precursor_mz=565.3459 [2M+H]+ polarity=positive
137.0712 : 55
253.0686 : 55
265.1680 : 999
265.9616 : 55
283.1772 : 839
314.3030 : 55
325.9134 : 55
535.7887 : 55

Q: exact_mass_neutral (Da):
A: 282.1692
Q: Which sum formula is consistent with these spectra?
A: C13H22N4O3
Q: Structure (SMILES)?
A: Cc1n[nH]c(CC(=O)NCC(CC(=O)O)CC(C)C)n1
Q: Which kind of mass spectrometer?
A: Bruker timsTOF Pro 2
Q: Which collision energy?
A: 40 eV
Q: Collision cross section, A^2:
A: 229.7
